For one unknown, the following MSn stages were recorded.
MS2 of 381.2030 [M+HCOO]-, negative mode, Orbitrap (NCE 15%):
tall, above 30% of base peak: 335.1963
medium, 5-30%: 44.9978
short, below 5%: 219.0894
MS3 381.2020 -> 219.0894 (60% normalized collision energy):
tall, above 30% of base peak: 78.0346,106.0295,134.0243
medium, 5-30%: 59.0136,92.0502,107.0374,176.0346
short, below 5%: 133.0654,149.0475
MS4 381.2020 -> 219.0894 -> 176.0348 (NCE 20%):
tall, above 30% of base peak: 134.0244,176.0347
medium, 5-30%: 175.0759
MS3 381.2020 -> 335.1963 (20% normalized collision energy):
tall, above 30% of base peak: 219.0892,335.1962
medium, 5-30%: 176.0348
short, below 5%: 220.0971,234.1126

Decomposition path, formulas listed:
C19H29N2O6- -(C7H16NO3)-> C12H13NO3- -(C3H7)-> C9H6NO3-
C19H29N2O6- -(CH2O2)-> C18H27N2O4-
Formula: C18H28N2O4
Smiles: CCCC(=O)Nc1ccc(OCC(O)CNC(C)C)c(C(C)=O)c1
Name: acebutolol
